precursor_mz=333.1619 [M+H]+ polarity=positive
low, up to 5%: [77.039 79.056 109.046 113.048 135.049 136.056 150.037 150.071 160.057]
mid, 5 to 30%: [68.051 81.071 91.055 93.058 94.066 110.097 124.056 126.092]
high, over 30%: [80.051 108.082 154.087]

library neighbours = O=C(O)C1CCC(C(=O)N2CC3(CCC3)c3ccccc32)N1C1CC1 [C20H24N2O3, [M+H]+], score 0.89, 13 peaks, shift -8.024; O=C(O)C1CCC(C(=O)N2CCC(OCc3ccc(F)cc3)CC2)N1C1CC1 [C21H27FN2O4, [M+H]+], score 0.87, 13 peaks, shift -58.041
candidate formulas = C18H21FN2O3 (+3.0 ppm), C10H20N8O5 (-3.1 ppm), C9H25ClN6O5 (-8.6 ppm); 53 CHNOPSFCl formulas within 10 ppm
formula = C18H21FN2O3
diagnostic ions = 91.055 = benzyl/tropylium
smiles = O=C(O)C1CCC(C(=O)N2CCCc3cc(F)ccc32)N1C1CC1
instrument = Bruker timsTOF Pro 2
collision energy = 60 eV
ccs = 175.1
